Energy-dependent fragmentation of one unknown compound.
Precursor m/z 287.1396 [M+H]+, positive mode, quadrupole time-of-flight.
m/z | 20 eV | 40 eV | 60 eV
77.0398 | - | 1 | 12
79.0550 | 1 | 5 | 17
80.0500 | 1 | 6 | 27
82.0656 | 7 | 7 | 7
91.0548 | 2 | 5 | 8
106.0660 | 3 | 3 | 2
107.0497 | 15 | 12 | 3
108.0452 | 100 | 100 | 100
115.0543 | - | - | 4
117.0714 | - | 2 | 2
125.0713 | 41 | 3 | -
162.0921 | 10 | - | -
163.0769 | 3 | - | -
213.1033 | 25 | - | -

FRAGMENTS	213.1033 C13H13N2O+; 125.0713 C6H9N2O+; 108.0452 C6H6NO+; 80.0500 C5H6N+; 79.0550 C6H7+; 77.0398 C6H5+
FORMULA	C16H18N2O3
SMILES	CC(C(=O)O)C(NC(=O)c1cccn1C)c1ccccc1
